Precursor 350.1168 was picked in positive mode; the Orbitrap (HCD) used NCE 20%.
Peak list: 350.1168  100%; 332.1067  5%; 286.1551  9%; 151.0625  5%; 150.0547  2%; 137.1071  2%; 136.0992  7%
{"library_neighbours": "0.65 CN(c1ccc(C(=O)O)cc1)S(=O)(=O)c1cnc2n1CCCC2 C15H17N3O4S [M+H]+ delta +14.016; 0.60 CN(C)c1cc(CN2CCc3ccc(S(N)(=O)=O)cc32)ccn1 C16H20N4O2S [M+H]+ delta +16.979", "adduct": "[M+H]+", "formula": "C16H19N3O4S", "neutral_losses": "H2O (water) to 332.1067", "smiles": "CN(c1ccc(C(=O)O)cc1)S(=O)(=O)c1c2c(nn1C)CCCC2"}
